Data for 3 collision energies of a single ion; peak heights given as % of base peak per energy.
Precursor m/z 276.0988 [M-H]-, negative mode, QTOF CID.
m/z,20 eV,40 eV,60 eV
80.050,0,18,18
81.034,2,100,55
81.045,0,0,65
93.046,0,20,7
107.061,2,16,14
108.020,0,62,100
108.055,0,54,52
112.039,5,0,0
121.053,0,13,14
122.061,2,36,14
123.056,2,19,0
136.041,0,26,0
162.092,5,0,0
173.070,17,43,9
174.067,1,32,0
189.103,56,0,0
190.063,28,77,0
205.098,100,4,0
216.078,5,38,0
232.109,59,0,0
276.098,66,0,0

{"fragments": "232.109 C12H14N3O2-, 216.078 C11H10N3O2-, 190.063 C9H8N3O2-, 174.067 C9H8N3O-, 136.041 C7H6NO2-, 123.056 C6H7N2O-, 122.061 C7H8NO-, 121.053 C7H7NO-", "formula": "C13H15N3O4", "name": "2-methyl-2-[4-(5-methylfuran-3-amido)-1H-pyrazol-1-yl]propanoic acid", "smiles": "Cc1cc(C(=O)Nc2cnn(C(C)(C)C(=O)O)c2)co1"}
